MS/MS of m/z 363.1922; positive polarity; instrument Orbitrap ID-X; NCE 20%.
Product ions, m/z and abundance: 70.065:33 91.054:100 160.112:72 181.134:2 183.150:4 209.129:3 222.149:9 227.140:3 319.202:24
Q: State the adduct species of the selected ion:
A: [M+H]+
Q: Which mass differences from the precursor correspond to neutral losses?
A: CO2 (carbon dioxide) to 319.202
Q: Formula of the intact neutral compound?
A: C19H26N2O5
Q: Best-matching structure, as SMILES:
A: CC(C)CC(NC(=O)C1CCCN1C(=O)OCc1ccccc1)C(=O)O
Q: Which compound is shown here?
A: Prolylleucine
